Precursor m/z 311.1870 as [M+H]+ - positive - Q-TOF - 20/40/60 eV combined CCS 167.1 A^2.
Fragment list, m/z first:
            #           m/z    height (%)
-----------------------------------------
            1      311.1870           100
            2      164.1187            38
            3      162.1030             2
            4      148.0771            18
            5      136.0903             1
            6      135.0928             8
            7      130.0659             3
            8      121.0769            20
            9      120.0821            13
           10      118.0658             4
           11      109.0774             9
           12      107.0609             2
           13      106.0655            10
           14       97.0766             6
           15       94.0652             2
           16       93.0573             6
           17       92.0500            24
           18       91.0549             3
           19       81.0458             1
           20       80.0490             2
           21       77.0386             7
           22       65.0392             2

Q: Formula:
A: C18H22N4O
Q: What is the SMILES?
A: O=C(CCCc1cccnc1)N1CCn2nc(C3CC3)cc2C1
Q: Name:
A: 1-{2-cyclopropyl-4H,5H,6H,7H-pyrazolo[1,5-a]pyrazin-5-yl}-4-(pyridin-3-yl)butan-1-one
